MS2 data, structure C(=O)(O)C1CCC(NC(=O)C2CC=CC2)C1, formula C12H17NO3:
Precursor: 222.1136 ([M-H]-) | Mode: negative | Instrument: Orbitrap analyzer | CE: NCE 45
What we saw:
MZ 41.9980 INT 196
MZ 110.0606 INT 87
MZ 111.0446 INT 91
MZ 128.0711 INT 1000
MZ 222.1130 INT 173
